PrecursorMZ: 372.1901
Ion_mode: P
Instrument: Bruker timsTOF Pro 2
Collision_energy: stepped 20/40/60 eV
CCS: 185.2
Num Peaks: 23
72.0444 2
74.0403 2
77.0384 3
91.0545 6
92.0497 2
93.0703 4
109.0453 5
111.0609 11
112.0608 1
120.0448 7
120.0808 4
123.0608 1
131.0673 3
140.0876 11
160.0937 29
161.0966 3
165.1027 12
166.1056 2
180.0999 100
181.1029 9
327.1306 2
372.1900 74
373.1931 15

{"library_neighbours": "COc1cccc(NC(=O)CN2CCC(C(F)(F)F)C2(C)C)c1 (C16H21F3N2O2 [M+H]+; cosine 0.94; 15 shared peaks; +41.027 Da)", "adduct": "[M+H]+", "candidate_formulas": "C18H24F3N3O2 (+2.1 ppm), C16H29N5OS2 (+4.0 ppm), C17H32ClF2NOS (-8.9 ppm); 62 CHNOPSFCl formulas within 10 ppm", "formula": "C18H24F3N3O2", "fragments": "180.0999 C8H13F3N+, 165.1027 C9H13N2O+, 160.0937 C8H12F2N+, 120.0808 C8H10N+, 120.0448 C7H6NO+, 111.0609 C7H8F+, 93.0703 C7H9+, 91.0545 C7H7+", "smiles": "CN(C)C(=O)c1cccc(NC(=O)CN2CCC(C(F)(F)F)C2(C)C)c1", "name": "3-{2-[2,2-dimethyl-3-(trifluoromethyl)pyrrolidin-1-yl]acetamido}-N,N-dimethylbenzamide"}
